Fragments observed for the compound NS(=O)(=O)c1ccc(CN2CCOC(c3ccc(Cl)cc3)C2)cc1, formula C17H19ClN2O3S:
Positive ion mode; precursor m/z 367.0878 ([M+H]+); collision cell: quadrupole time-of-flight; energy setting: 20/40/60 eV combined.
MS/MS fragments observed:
77.0389 92 C6H5+
79.0545 33 C6H7+
106.0655 999 C7H8N+
107.0495 301 C7H7O+
130.0655 26 C9H8N+
131.0734 21 C9H9N+
166.0417 42 C9H9ClN+
170.0276 176 C7H8NO2S+
197.0604 42
198.0679 35 C10H13ClNO+
367.0886 603 C17H20ClN2O3S+
